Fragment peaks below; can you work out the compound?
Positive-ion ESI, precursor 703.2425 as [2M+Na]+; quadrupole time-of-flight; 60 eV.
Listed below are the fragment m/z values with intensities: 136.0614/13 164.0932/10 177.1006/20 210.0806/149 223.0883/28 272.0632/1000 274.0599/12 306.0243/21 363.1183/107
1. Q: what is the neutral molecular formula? C16H24N2O2S2
2. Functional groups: urea; thioether; benzene ring
3. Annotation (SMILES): CCC1CN(C(=O)NCCS(=O)Cc2ccccc2)CCS1
